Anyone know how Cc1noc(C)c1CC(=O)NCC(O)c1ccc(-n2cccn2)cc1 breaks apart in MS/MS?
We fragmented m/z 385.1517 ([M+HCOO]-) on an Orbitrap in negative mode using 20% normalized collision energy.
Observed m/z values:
Mass,Intensity,Ion
44.998,0.13,
112.040,0.08,
126.055,0.04,C6H8NO2-
144.045,0.02,C9H6NO-
195.077,0.03,
298.119,0.06,
339.145,1.00,C18H19N4O3-
